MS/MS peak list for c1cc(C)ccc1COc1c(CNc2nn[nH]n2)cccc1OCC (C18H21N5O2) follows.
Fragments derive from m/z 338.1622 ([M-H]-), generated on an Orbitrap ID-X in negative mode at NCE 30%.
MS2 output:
41.0145 (3%)
42.0097 (18%)
83.0239 (8%) CHN5-
84.0317 (100%) CH2N5-
96.0318 (6%) C2H2N5-
121.0297 (55%)
145.0774 (4%)
150.0688 (31%) C9H10O2-
161.0358 (2%)
164.0719 (11%) C9H10NO2-
182.0586 (4%)
191.0828 (18%)
234.0999 (14%) C10H12N5O2-
295.1455 (2%)
338.1626 (12%) C18H20N5O2-
